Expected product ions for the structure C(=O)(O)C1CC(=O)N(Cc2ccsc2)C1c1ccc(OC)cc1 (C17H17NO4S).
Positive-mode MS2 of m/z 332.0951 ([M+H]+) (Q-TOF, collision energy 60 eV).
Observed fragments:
| m/z | Intensität |
| ----- | ----- |
| 97.0107 | 100 |
| 91.0543 | 11 |
| 121.0654 | 7 |
| 144.0448 | 6 |
| 145.0653 | 5 |
| 116.0496 | 5 |
| 115.0543 | 4 |
| 99.0062 | 4 |
| 147.0804 | 4 |
| 172.0760 | 4 |
| 146.0718 | 3 |
| 117.0700 | 3 |
| 107.0505 | 2 |
| 131.0492 | 2 |
